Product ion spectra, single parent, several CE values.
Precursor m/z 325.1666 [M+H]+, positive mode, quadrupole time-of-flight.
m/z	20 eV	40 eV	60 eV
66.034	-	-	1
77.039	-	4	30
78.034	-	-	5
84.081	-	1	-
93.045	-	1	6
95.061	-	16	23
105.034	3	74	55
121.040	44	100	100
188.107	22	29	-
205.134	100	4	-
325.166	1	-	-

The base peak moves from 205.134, C12H17N2O+, at the lowest energy to 121.040, C6H5N2O+, at the highest.
fragments	205.134 C12H17N2O+, 188.107 C12H14NO+, 121.040 C6H5N2O+, 105.034 C7H5O+, 95.061 C5H7N2+, 77.039 C6H5+
formula	C18H20N4O2
smiles	O=C(Nc1ccncc1)NC1CCCN(C(=O)c2ccccc2)C1
